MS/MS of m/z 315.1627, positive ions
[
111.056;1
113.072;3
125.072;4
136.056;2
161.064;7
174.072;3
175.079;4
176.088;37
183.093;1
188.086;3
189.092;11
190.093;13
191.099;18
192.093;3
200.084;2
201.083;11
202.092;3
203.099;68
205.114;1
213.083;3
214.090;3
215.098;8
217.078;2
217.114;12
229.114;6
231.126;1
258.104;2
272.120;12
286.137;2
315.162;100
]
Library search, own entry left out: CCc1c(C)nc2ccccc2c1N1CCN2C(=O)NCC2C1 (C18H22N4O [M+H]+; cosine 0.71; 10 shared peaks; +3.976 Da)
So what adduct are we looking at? [M+H]+
Formulas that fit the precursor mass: C11H27ClN4O2S (+3.5 ppm), C17H19FN4O (+3.6 ppm), C14H23FN4OS (-7.1 ppm), C13H28Cl2N2O2 (+8.4 ppm), C10H16F2N10 (+8.5 ppm); 34 CHNOPSFCl formulas within 10 ppm
What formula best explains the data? C17H19FN4O
Common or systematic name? 7-(6-fluoro-2,3-dimethylquinolin-4-yl)-octahydroimidazo[1,5-a]pyrazin-3-one
Structure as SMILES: Cc1nc2ccc(F)cc2c(N2CCN3C(=O)NCC3C2)c1C
MS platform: Bruker timsTOF Pro 2
CE: 40 eV
CCS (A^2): 173.6
